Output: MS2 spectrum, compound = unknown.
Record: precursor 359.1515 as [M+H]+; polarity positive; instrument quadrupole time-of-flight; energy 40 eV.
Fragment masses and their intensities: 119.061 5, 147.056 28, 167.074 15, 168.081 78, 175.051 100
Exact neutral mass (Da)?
358.1430
Best-matching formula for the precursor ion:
C21H19N4O2+
Propose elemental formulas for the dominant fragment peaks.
175.051 C9H7N2O2+; 168.081 C12H10N+; 167.074 C12H9N+; 147.056 C8H7N2O+; 119.061 C7H7N2+
Can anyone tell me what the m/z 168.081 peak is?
C12H10N+
Determine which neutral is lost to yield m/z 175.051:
C12H12N2
Formula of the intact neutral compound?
C21H18N4O2
Hydrogen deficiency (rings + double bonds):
15
Structural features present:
amide, benzene ring, pyridine, imidazole
What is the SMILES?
Cn1c(=O)[nH]c2cc(C(=O)NC(c3ccccc3)c3ccccn3)ccc21
Best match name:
1-methyl-2-oxo-N-[phenyl(pyridin-2-yl)methyl]-2,3-dihydro-1H-1,3-benzodiazole-5-carboxamide
